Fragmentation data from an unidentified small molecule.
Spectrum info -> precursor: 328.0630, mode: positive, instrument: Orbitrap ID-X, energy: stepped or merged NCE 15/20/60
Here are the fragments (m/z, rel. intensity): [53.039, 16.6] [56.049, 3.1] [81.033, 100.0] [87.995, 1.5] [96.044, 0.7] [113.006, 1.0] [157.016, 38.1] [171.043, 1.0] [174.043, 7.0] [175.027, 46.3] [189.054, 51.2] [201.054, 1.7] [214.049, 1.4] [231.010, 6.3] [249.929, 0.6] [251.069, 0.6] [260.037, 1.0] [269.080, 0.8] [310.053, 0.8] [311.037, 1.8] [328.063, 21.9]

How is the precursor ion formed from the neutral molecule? [M+H]+. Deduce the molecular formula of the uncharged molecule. C12H14ClN5O2S. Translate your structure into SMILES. Cc1c(Cl)c(C(=O)NNC(=S)NCc2ccco2)nn1C.
